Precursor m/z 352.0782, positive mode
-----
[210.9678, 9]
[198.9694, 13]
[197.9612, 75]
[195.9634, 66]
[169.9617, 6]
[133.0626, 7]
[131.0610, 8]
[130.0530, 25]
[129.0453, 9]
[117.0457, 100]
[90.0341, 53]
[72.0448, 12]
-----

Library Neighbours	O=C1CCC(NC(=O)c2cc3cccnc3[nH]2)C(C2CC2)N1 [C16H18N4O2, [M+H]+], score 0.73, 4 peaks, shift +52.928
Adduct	[M+H]+
Neutral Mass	351.0695
Formula	C14H18BrN5O
Groups	amide; pyridine; aryl bromide
Smiles	c1(Br)cncc(-c2cn(CC(=O)NCC(C)(C)C)nn2)c1
Instrument	Bruker timsTOF Pro 2
Collision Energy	60 eV
Ccs	188.6
